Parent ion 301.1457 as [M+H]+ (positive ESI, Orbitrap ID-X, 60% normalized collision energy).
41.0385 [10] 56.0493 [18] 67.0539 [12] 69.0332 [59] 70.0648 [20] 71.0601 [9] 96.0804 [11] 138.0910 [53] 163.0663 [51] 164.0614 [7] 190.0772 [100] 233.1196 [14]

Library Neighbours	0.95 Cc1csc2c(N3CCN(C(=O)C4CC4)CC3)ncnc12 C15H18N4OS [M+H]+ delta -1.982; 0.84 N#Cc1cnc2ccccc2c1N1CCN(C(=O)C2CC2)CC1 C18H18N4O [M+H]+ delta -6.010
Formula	C16H17FN4O
Precursor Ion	C16H18FN4O+
Groups	amide; benzene ring; piperazine; pyrimidine; aryl fluoride
Smiles	O=C(C1CC1)N1CCN(c2ncnc3ccc(F)cc23)CC1
Name	4-(4-cyclopropanecarbonylpiperazin-1-yl)-6-fluoroquinazoline
